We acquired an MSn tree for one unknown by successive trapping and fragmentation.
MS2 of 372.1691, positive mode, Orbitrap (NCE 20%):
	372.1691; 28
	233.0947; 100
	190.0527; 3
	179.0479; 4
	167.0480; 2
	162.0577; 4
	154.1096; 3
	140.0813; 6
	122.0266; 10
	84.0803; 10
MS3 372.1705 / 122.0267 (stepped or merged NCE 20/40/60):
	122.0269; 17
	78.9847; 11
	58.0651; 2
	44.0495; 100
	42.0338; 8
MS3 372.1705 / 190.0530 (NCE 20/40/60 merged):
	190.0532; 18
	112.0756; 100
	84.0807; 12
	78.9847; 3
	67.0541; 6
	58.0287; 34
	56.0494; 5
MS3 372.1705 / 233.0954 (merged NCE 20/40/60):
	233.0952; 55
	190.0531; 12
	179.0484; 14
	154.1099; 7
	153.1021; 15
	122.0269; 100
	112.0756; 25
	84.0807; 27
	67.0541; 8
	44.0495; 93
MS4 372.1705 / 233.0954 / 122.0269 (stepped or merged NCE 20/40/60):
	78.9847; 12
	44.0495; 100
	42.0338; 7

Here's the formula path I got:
C15H26N5O4S+, minus C12H18N4O2 gives C3H8NO2S+
C15H26N5O4S+, minus C8H14N4O gives C7H12NO3S+
C15H26N5O4S+, minus C6H9N3O gives C9H17N2O3S+, minus C6H9NO gives C3H8NO2S+
adduct	[M+H]+
formula	C15H25N5O4S
smiles	CN(C)c1nccnc1OC1CCCN(C(=O)CN(C)S(C)(=O)=O)C1
